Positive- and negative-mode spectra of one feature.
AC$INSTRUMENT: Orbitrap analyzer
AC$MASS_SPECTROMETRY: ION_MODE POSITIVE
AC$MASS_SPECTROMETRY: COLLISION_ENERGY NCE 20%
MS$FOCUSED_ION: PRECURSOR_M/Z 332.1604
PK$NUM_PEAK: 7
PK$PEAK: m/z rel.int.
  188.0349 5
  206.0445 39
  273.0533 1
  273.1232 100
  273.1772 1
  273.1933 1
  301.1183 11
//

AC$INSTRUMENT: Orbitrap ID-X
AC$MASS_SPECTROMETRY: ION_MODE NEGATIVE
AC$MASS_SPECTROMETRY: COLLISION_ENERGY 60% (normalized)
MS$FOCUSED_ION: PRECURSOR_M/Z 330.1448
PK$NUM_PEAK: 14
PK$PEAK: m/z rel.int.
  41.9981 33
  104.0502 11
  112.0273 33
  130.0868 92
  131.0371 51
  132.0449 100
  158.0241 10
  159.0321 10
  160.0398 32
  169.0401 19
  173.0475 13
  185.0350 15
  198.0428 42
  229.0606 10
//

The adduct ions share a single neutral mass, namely 331.1531 from 332.1604 as [M+H]+, 331.1521 from 330.1448 as [M-H]-.
Formula	C17H21N3O4
Fragments	from the [M-H]- precursor, 198.0428 C11H6N2O2-; 132.0449 C8H6NO-; 131.0371 C8H5NO-; 112.0273 C4H4N2O2-; 41.9981 CNO-
Smiles	CNC(=O)C(CC(C)C)NC(=O)c1ccc(-c2ccco2)[nH]c1=O
